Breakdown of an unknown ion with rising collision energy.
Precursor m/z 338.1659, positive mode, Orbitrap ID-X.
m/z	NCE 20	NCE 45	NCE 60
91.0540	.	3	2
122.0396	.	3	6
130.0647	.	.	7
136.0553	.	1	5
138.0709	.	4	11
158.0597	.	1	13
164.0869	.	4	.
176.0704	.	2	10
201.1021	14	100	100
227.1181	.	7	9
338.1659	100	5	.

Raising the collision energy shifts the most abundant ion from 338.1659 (C20H21FN3O+) to 201.1021 (C12H13N2O+).
1. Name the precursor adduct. [M+H]+
2. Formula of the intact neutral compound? C20H20FN3O
3. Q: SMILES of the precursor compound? Oc1ccc2c(C)cc(N3CCN(c4ccc(F)cc4)CC3)nc2c1
